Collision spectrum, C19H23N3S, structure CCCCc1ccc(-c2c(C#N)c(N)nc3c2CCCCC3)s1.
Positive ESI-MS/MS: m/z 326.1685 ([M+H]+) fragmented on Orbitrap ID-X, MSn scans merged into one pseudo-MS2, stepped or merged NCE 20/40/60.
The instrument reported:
210.103:17 224.118:32 250.134:19 268.090:4[C15H14N3S+] 270.106:46[C15H16N3S+] 282.106:4[C16H16N3S+] 283.114:28[C16H17N3S+] 326.168:100[C19H24N3S+]
